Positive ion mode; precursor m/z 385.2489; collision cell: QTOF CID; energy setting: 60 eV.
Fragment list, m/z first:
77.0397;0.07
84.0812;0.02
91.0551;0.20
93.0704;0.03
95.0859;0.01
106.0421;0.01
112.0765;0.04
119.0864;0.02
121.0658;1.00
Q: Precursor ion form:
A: [M+H]+
Q: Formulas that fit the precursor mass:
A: C23H32N2O3 (+0.9 ppm), C17H33N6O2P (+3.5 ppm), C21H29FN6 (-5.6 ppm); 44 CHNOPSFCl formulas within 10 ppm
Q: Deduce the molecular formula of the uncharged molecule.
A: C23H32N2O3
Q: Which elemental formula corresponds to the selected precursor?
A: C23H33N2O3+
Q: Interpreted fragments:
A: 121.0658 C8H9O+, 112.0765 C6H10NO+, 93.0704 C7H9+, 91.0551 C7H7+, 77.0397 C6H5+
Q: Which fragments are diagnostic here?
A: 121.0658 = methoxybenzyl; 91.0551 = benzyl/tropylium; 84.0812 = tetrahydropyridinium (piperidine type); 77.0397 = phenyl
Q: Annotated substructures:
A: amide; methoxy; benzene ring; piperidine
Q: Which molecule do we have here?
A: 1-(2-cyclopentylcyclopropanecarbonyl)-N-[(4-methoxyphenyl)methyl]piperidine-4-carboxamide
Q: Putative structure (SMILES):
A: COc1ccc(CNC(=O)C2CCN(C(=O)C3CC3C3CCCC3)CC2)cc1
